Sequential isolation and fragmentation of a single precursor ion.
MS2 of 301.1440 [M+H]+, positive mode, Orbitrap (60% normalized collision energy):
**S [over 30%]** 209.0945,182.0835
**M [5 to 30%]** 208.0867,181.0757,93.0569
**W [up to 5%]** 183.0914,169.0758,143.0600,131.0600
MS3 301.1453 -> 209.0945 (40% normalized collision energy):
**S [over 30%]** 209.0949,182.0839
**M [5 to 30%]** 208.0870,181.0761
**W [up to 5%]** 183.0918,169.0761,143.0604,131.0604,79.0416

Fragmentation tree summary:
C19H17N4+ -(C6H6N)-> C13H11N3+
1. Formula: C19H16N4
2. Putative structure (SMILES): c1(-c2cn3ccccc3n2)ccc(NCc2cccnc2)cc1
